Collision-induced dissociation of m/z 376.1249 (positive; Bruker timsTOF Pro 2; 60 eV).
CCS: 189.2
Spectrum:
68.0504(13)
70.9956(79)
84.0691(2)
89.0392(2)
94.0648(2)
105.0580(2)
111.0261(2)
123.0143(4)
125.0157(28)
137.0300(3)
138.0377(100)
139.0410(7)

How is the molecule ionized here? [M+H]+. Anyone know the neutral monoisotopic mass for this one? 375.1172. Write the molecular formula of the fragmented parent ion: C19H23ClN3OS+. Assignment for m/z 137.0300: C7H7NS+. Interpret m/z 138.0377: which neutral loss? C12H15ClN2O. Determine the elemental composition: C19H22ClN3OS. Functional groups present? amide, tertiary amine, benzene ring, piperazine, thiazole, aryl chloride. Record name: 2-(2-chlorophenyl)-1-{4-[(2-cyclopropyl-1,3-thiazol-4-yl)methyl]piperazin-1-yl}ethan-1-one. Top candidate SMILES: O=C(Cc1ccccc1Cl)N1CCN(Cc2csc(C3CC3)n2)CC1.
